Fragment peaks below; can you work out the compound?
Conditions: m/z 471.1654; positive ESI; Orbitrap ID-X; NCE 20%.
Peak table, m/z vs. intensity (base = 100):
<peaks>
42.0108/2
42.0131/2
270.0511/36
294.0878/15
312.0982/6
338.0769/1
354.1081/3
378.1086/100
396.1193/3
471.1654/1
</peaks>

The [M+H]+ assignment implies a neutral mass of 471.1654 - 1.0073 = 470.1581 Da.
Elemental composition C26H22N4O5 (-1.9 ppm, RDBE 18), picked from 170 formulas within 5 ppm.
Assign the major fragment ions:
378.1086 C20H16N3O5+, loss of C6H7N
270.0511 C13H8N3O4+, loss of C13H15NO
Rough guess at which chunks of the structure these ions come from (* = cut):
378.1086 *C(=O)c1cnn2c1N=C(c1c(O)cc(C)oc1=O)CC2c1ccc(OC)cc1
270.0511 *C(=O)c1cnn2c1N=C(c1c(O)cc(C)oc1=O)CC2*
Spectrum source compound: COc1ccc(C2CC(c3c(O)cc(C)oc3=O)=Nc3c(C(=O)Nc4ccccc4)cnn32)cc1, C26H22N4O5.
